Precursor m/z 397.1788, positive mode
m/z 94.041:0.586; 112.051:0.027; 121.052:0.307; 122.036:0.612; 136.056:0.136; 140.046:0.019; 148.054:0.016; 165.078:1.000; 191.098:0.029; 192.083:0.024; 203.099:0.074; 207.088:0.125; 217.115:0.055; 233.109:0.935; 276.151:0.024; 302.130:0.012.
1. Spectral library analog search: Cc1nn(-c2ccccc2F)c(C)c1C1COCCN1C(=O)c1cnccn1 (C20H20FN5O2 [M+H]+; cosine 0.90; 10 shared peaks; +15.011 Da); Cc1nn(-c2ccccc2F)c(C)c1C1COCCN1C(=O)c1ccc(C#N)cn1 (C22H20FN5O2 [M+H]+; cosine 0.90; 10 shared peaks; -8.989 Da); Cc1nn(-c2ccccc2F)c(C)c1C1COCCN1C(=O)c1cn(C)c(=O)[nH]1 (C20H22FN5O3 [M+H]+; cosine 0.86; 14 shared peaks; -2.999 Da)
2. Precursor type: [M+H]+
3. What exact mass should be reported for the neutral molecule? 396.1710
4. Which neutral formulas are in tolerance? C20H21FN6O2 (+1.3 ppm), C16H26F2N2O7 (+1.8 ppm), C12H28F3N4O5P (-8.6 ppm); 112 CHNOPSFCl formulas within 10 ppm
5. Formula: C20H21FN6O2
6. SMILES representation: Cc1nn(-c2ccccc2F)c(C)c1C1COCCN1C(=O)c1nccnc1N
7. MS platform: Bruker timsTOF Pro 2
8. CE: 40 eV
9. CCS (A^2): 193.7
